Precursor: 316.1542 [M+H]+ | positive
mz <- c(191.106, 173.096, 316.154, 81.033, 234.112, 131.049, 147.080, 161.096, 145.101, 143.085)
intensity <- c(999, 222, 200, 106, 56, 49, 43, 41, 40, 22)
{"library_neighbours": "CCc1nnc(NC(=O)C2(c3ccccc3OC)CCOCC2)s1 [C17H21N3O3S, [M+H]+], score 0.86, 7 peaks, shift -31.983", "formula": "C18H21NO4", "smiles": "COc1ccccc1C1(C(=O)NCc2ccco2)CCOCC1", "instrument": "Orbitrap ID-X", "collision_energy": "NCE 15%"}
